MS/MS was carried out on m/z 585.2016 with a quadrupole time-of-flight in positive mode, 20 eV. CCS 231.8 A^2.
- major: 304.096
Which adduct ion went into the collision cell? [2M+Na]+. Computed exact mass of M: 281.1063. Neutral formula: C14H16FNO4. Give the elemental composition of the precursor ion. C28H32F2N2NaO8+.
